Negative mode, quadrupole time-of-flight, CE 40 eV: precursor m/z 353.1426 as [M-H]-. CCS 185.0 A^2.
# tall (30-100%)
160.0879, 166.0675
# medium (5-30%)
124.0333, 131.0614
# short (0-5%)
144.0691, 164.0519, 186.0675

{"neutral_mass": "354.1492", "precursor_ion": "C19H18FN4O2-", "fragments": "166.0675 C9H9FNO-, 160.0879 C9H10N3-, 144.0691 C9H8N2-, 131.0614 C8H7N2-", "formula": "C19H19FN4O2", "rdbe": "12", "groups": "urea; benzene ring; imidazole; aryl fluoride", "smiles": "Cc1cccc2[nH]c(CNC(=O)N3CCOc4cc(F)ccc4C3)nc12"}
